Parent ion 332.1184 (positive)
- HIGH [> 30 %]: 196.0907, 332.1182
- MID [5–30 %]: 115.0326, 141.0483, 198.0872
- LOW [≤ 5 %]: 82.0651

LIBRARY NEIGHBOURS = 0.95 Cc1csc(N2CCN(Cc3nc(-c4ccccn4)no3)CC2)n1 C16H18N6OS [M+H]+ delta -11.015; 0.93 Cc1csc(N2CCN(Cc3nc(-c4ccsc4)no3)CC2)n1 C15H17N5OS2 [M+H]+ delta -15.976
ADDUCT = [M+H]+
FORMULA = C15H17N5O2S
SMILES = Cc1csc(N2CCN(Cc3nc(-c4ccoc4)no3)CC2)n1
INSTRUMENT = Bruker timsTOF Pro 2
COLLISION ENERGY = 20 eV
CCS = 180.1
